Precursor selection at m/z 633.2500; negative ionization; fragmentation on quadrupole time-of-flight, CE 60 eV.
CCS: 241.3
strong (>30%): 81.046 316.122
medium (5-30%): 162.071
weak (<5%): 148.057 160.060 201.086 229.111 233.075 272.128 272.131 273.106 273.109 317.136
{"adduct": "[2M-H]-", "neutral_mass": "317.1288", "formula": "C15H16FN5O2", "groups": "carboxylic acid; aniline nitrogen; benzene ring; aryl fluoride", "smiles": "O=C(O)C1Cc2cc(F)ccc2N(Cc2nnnn2C2CC2)C1"}
